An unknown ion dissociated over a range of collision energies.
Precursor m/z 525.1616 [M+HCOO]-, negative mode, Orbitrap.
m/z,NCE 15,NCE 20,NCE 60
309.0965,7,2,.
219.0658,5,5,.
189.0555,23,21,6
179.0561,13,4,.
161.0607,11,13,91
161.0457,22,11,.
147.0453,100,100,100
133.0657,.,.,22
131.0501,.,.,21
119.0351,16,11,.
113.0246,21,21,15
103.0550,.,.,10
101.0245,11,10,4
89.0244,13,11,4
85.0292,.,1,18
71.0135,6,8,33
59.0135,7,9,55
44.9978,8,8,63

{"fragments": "189.0555 C11H9O3-; 179.0561 C6H11O6-; 161.0607 C10H9O2-; 161.0457 C6H9O5-; 147.0453 C9H7O2-; 133.0657 C9H9O-; 131.0501 C9H7O-; 119.0351 C4H7O4-", "formula": "C23H28O11", "class": "Fatty acyl glycosides", "smiles": "COC(=O)C1=CC(O)C(O)C(OC2OC(CO)C(O)C(O)C2OC(=O)C=Cc2ccccc2)C1"}
